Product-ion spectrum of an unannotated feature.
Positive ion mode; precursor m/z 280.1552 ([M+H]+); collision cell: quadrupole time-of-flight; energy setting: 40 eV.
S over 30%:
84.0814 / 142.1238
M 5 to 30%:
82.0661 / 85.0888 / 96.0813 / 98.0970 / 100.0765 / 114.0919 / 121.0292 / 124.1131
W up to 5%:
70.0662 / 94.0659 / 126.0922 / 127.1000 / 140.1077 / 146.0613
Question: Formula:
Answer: C15H21NO4
Question: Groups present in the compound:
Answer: carboxylic acid; tertiary amine; benzene ring; morpholine
Question: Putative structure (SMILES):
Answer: CC1CN(CCOc2ccccc2C(=O)O)CC(C)O1
Question: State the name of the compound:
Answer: 2-[2-(2,6-dimethylmorpholin-4-yl)ethoxy]benzoic acid
